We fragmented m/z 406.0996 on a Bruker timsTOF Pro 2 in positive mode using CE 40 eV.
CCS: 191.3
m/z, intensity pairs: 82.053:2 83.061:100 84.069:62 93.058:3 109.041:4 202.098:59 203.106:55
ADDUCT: [M+H]+
NEUTRAL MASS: 405.0914
PRECURSOR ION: C19H21ClN3O3S+
FRAGMENTS: 202.098 C11H12N3O+; 84.069 C4H8N2+; 83.061 C4H7N2+
FORMULA: C19H20ClN3O3S
RDBE: 11
GROUPS: aniline nitrogen, sulfonamide, benzene ring, pyrazole, aryl chloride
SMILES: Cc1cc(S(=O)(=O)Nc2c(C)n(C)n(-c3ccccc3)c2=O)c(C)cc1Cl
NAME: 4-chloro-N-(1,5-dimethyl-3-oxo-2-phenyl-2,3-dihydro-1H-pyrazol-4-yl)-2,5-dimethylbenzene-1-sulfonamide
